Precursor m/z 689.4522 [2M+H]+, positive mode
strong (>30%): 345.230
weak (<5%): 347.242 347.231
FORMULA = C19H28N4O2
INSTRUMENT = Bruker timsTOF Pro 2
COLLISION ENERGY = 40 eV
CCS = 270.5
